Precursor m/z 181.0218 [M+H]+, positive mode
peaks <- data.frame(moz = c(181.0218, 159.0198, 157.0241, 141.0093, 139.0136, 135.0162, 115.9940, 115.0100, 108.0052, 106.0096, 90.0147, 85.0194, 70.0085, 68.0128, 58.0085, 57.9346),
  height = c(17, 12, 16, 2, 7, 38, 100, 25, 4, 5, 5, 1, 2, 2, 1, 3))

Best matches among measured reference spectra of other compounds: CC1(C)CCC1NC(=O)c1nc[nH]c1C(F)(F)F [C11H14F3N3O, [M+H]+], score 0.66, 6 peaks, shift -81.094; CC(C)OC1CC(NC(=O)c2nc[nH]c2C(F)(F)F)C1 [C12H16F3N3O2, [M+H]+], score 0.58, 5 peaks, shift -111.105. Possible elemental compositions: C5H3F3N2O2 (-0.8 ppm), C10H6ClF (+1.8 ppm), C6H7F2O2P (-3.6 ppm), C7H7ClF2O (-4.6 ppm). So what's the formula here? C5H3F3N2O2. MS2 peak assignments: 135.0162 C4H2F3N2+, 115.0100 C4HF2N2+. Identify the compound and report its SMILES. FC(F)(F)c1[nH]cnc1C(=O)O. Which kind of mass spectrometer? Orbitrap ID-X. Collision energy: NCE 60.
